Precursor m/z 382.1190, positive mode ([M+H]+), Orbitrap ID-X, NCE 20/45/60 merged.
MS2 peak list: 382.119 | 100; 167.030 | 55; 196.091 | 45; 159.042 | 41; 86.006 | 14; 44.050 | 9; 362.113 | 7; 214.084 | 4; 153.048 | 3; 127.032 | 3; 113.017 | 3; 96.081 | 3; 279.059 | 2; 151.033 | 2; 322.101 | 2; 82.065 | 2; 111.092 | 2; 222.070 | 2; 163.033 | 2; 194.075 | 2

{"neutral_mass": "381.1123", "precursor_ion": "C18H19F3N3OS+", "formula": "C18H18F3N3OS", "groups": "amide; aniline nitrogen; benzene ring; pyrrolidine; thiazole; trifluoromethyl", "smiles": "O=C(Cc1ccc(C(F)(F)F)cc1)N1CC2CN(c3nccs3)CC2C1", "name": "1-[5-(1,3-thiazol-2-yl)-octahydropyrrolo[3,4-c]pyrrol-2-yl]-2-[4-(trifluoromethyl)phenyl]ethan-1-one"}
